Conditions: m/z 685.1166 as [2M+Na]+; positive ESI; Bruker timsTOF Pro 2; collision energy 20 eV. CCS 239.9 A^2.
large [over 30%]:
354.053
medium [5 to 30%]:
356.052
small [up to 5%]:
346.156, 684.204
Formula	C15H13N3O4S
